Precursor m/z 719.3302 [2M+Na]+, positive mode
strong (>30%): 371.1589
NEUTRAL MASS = 348.1699
FORMULA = C19H20N6O
PRECURSOR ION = C38H40N12NaO2+
FRAGMENTS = 371.1589 C19H20N6NaO+
INSTRUMENT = Bruker timsTOF Pro 2
COLLISION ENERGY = 20 eV
CCS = 270.0
